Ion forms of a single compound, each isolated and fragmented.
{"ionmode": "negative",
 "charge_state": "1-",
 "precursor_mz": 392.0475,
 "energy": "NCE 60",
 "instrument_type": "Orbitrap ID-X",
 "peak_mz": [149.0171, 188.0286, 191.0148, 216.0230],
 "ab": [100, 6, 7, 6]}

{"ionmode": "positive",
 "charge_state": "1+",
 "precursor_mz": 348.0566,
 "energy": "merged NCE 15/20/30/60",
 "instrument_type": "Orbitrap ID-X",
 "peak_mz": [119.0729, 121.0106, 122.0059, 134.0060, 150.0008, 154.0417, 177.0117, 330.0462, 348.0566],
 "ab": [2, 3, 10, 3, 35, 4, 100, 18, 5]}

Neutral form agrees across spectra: 347.0493 from 392.0475 as [M+HCOO]-, 347.0493 from 348.0566 as [M+H]+.
Formula: C16H14ClN3O2S
Fragments: from the [M+H]+ precursor, 330.0462 C16H13ClN3OS+, 177.0117 C8H5N2OS+, 154.0417 C8H9ClN+, 134.0060 C7H4NS+
Smiles: O=C(NCC(O)c1cccc(Cl)c1)c1cn[nH]c1-c1ccsc1
